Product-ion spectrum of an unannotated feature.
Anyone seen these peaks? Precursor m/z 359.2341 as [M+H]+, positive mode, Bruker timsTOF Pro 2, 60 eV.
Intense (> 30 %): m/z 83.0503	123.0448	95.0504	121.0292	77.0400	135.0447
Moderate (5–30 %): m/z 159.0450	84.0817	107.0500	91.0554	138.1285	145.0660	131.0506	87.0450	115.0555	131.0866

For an [M+H]+ ion, the uncharged species has mass 359.2341 - 1.0073 = 358.2268 Da.
Q: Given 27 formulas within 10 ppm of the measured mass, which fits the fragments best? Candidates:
C14H30N8OS +1.4 ppm, 88%
C21H30N2O3 +3.3 ppm, 100%
C16H28F2N6O -6.8 ppm, 88%
m/z 87.0450 unexplained by C14H30N8OS; explained by C21H30N2O3 as C4H7O2+.
C21H30N2O3 explains the most fragment signal, so it is taken as the formula (+3.3 ppm, 8 rings plus double bonds).
Interpreting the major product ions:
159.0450 C10H7O2+, loss of C11H24N2O
135.0447 C8H7O2+, loss of C13H24N2O
123.0448 C7H7O2+, loss of C14H24N2O
121.0292 C7H5O2+, loss of C14H26N2O
95.0504 C6H7O+, loss of C15H24N2O2
83.0503 C5H7O+, loss of C16H24N2O2
77.0400 C6H5+, loss of C15H26N2O3; phenyl
These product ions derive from O=C(NC1CCN(CC2CC2)CC1)c1ccccc1OCC1CCCO1, molecular formula C21H30N2O3.
